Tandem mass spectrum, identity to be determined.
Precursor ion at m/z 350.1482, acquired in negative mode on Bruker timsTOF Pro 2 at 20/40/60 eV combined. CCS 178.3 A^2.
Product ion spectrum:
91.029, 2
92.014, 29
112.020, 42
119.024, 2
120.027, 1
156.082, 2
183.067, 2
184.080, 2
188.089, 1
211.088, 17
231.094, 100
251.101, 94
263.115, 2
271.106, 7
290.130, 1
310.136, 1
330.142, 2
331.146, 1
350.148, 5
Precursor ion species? [M-H]-
Precursor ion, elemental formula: C18H19F3N3O-
Assign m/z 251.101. C13H13F2N2O-
Loss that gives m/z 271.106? C5H5N
Give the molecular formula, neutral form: C18H20F3N3O
DBE: 9
List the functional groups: amide; tertiary amine; benzene ring; pyrrolidine; trifluoromethyl
Best-matching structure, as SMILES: C(F)(F)(F)C1CN(Cc2ccccc2)CC1C(=O)NCc1ccc[nH]1
Identified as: (3S,4S)-1-benzyl-N-[(1H-pyrrol-2-yl)methyl]-4-(trifluoromethyl)pyrrolidine-3-carboxamide
